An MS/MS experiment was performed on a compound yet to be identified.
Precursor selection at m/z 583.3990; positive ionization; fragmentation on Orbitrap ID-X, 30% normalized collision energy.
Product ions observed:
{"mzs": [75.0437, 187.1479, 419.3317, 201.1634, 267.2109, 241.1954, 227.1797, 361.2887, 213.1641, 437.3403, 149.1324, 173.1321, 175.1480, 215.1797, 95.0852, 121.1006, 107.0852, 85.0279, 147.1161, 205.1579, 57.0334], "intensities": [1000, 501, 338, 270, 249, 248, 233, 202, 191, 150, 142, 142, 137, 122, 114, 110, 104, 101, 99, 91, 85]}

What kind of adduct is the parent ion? [M+H-2H2O]+
Formula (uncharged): C36H58O8
Structure, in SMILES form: OC1C(O)C(C)OC(OC2CCC3(C)C(CCC4(C)C3C=CC35OCC6(CCC(C)(C)CC63)C(O)CC45C)C2(C)CO)C1O
